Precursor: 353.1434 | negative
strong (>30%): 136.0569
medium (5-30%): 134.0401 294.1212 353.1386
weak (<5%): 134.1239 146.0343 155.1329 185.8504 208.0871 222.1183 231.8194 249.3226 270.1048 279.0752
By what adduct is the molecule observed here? [M+HCOO]-. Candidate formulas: C15H18F2N4O (+1.1 ppm), C9H20N6O6 (+2.5 ppm), C15H26F2S2 (+2.6 ppm), C12H22F2N4OS (-9.9 ppm); 29 CHNOPSFCl formulas within 10 ppm. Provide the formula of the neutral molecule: C15H18F2N4O. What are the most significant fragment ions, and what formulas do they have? 136.0569 C8H7FN-, 134.0401 C8H5FN-. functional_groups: urea; benzene ring; pyrazole; aryl fluoride. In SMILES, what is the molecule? CC(NC(=O)NCCc1ccc(F)cc1F)c1cnn(C)c1. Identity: 1-[2-(2,4-difluorophenyl)ethyl]-3-[1-(1-methyl-1H-pyrazol-4-yl)ethyl]urea. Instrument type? Bruker timsTOF Pro 2. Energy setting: stepped 20/40/60 eV. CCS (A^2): 180.2.
